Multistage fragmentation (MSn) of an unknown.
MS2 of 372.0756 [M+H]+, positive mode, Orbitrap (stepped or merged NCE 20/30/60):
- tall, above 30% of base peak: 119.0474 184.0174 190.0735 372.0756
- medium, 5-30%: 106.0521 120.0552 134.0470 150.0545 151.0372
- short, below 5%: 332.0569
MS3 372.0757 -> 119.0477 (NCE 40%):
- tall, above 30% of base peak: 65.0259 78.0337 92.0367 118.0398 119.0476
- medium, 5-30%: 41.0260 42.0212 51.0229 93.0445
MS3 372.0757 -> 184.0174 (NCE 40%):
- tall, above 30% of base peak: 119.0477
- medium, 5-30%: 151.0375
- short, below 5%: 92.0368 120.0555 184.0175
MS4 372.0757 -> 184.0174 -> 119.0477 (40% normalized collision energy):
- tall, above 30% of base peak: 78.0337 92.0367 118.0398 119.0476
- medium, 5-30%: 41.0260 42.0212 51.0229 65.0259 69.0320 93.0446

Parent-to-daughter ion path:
C16H14N5O4S+ -(C10H9N2O4S)-> C6H5N3+
C16H14N5O4S+ -(C10H8N2O2)-> C6H6N3O2S+ -(HO2S)-> C6H5N3+
Q: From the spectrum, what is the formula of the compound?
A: C16H13N5O4S
Q: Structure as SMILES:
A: N#CCN(c1ccc2c(c1)OCCO2)S(=O)(=O)c1ccc2nncn2c1
Q: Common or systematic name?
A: N-(CYANOMETHYL)-N-(2,3-DIHYDRO-1,4-BENZODIOXIN-6-YL)-[1,2,4]TRIAZOLO[4,3-A]PYRIDINE-6-SULFONAMIDE
